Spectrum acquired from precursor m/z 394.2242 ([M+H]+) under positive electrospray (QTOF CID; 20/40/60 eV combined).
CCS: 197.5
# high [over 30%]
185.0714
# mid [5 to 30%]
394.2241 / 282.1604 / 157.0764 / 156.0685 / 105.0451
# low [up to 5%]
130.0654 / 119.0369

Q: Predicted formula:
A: C22H27N5O2
Q: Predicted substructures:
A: amide, pyridine, imidazole
Q: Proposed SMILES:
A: CC(C)c1nc(C2CCCCCN2C(=O)c2nc(C3CC3)n3ccccc23)no1
Q: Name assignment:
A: 1-{3-cyclopropylimidazo[1,5-a]pyridine-1-carbonyl}-2-[5-(propan-2-yl)-1,2,4-oxadiazol-3-yl]azepane
